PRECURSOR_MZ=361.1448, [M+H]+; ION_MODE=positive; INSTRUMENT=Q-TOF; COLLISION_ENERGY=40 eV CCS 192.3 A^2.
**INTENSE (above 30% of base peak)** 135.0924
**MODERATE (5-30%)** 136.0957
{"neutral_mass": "360.1368", "precursor_ion": "C16H21N6O2S+", "fragments": "135.0924 C8H11N2+", "formula": "C16H20N6O2S", "rdbe": "10", "smiles": "Cc1nn(C)c2ncc(S(=O)(=O)NCc3cn4c(n3)CCCC4)cc12"}
